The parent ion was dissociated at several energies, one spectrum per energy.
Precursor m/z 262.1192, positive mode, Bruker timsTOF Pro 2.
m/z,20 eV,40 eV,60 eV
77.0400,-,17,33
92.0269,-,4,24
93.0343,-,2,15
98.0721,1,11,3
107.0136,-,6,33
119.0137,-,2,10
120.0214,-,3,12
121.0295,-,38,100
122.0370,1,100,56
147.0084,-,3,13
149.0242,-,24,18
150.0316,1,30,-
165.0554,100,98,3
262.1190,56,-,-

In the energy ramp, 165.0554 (C9H9O3+) starts as the base peak and 121.0295 (C7H5O2+) ends as it.
Adduct: [M+H]+
Fragments: 165.0554 C9H9O3+; 149.0242 C8H5O3+; 147.0084 C8H3O3+; 122.0370 C5H4N3O+; 121.0295 C7H5O2+; 119.0137 C7H3O2+; 98.0721 C4H8N3+; 93.0343 C6H5O+
Formula: C13H15N3O3
Smiles: c1c(NC(=O)c2cccc(OC)c2OC)cnn1C
